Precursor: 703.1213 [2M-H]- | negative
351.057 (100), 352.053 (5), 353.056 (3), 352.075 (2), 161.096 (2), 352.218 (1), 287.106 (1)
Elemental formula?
C16H17ClN2O3S
Functional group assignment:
amide; aniline nitrogen; sulfonamide; benzene ring; aryl chloride
Please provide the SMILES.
Clc1cccc(NS(=O)(=O)c2cccc(NC(=O)CCC)c2)c1
Give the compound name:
N-{3-[(3-chlorophenyl)sulfamoyl]phenyl}butanamide
MS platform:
Bruker timsTOF Pro 2
Which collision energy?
40 eV
CCS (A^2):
253.5
